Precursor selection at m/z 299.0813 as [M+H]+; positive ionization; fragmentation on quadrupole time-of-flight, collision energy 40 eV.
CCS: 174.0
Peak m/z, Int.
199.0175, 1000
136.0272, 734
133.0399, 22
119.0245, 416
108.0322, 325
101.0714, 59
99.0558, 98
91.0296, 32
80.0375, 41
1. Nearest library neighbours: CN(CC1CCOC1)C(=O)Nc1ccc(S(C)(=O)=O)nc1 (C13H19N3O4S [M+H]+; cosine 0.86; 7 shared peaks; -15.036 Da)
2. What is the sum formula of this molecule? C11H14N4O4S
3. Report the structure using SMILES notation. CS(=O)(=O)c1ccc(NC(=O)N2CCNC(=O)C2)cn1
